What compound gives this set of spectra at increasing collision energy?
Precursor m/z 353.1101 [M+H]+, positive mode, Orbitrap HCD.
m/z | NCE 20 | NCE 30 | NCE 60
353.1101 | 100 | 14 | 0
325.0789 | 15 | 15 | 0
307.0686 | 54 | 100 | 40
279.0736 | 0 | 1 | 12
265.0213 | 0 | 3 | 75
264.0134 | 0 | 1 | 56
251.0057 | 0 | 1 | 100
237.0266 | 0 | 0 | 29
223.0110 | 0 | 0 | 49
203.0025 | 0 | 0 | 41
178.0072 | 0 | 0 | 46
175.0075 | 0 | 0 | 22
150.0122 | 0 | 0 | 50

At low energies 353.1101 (C15H21N4O2S2+) dominates the spectrum; 251.0057 (C9H7N4OS2+) does so at high energies.
{"fragments": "325.0789 C13H17N4O2S2+, 307.0686 C13H15N4OS2+, 279.0736 C12H15N4S2+, 265.0213 C10H9N4OS2+, 251.0057 C9H7N4OS2+, 237.0266 C9H9N4S2+, 223.0110 C8H7N4S2+", "formula": "C15H20N4O2S2", "smiles": "CCCCN1CNc2c(C(=O)OCC)sc3nc(SC)nc1c23"}
